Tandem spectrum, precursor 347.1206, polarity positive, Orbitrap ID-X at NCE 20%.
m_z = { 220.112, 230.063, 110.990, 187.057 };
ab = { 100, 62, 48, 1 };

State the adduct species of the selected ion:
[M+H]+
From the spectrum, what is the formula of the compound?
C21H18N2OS
Loss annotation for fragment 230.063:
C8H7N
How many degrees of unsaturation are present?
14
Any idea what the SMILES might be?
c1ccc2c(C(CNC(=O)c3cccs3)c3ccccc3)c[nH]c2c1
